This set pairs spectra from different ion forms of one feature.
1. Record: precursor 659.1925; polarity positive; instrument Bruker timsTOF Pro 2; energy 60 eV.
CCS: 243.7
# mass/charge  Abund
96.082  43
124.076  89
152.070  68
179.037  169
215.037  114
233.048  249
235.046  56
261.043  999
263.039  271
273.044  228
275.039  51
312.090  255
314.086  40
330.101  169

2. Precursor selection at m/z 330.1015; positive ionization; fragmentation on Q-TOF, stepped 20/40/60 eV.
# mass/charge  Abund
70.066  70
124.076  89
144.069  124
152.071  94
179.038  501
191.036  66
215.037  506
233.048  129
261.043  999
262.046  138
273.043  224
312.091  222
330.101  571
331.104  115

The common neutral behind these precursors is 329.0926 from 659.1925 as [2M+H]+; 329.0942 from 330.1015 as [M+H]+.
1. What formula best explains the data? C17H16ClN3O2
2. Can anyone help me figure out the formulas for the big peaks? from the [2M+H]+ precursor, 330.101 C17H17ClN3O2+, 312.090 C17H15ClN3O+, 261.043 C13H10ClN2O2+, 233.048 C12H10ClN2O+, 179.037 C9H8ClN2+
3. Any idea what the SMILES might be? O=C(Nc1ccc(Cl)c2cccnc12)C1CC(=O)N(C2CC2)C1
